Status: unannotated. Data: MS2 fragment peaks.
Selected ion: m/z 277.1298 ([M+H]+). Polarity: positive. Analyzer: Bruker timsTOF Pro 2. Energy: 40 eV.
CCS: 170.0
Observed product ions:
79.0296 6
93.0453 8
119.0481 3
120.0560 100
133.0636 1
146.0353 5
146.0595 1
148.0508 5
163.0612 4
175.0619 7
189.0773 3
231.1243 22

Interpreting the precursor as [M+H]+ gives M = 277.1298 - 1.0073, i.e. 276.1225 Da.
Elemental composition C13H16N4O3 (+1.0 ppm, RDBE 8), picked from 17 formulas within 10 ppm.
Annotated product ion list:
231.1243 C12H15N4O+, loss of formic acid (or H2O + CO) (CH2O2)
175.0619 C8H7N4O+, loss of C5H10O2
148.0508 C7H6N3O+, loss of C6H11NO2
146.0353 C7H4N3O+, loss of C6H13NO2
120.0560 C6H6N3+, loss of C7H11NO3
Portions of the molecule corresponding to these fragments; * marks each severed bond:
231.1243 *C(CC(C)C)NC(=O)c1cnc2cccnn12
175.0619 *C(*)NC(=O)c1cnc2cccnn12
148.0508 *C(=O)c1cnc2cccnn12
146.0353 *C(=O)c1cnc2cccnn12
The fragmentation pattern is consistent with CC(C)CC(NC(=O)c1cnc2cccnn12)C(=O)O, formula C13H16N4O3.
